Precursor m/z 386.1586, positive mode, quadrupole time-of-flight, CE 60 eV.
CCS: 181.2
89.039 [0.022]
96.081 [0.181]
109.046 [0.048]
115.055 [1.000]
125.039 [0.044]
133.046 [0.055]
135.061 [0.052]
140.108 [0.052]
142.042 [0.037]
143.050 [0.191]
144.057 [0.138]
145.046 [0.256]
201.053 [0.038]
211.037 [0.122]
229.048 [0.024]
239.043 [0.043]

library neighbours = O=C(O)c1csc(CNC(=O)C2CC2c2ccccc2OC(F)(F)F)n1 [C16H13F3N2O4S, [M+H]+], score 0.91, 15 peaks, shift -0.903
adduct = [M+H]+
formula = C19H22F3NO4
fragments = 145.046 C7H7F2O+; 144.057 C10H8O+; 96.081 C6H10N+
groups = carboxylic acid, amide, benzene ring, piperidine, trifluoromethyl
smiles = O=C(O)CCC1CCCN(C(=O)C2CC2c2ccccc2OC(F)(F)F)C1
name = 3-(1-{2-[2-(trifluoromethoxy)phenyl]cyclopropanecarbonyl}piperidin-3-yl)propanoic acid
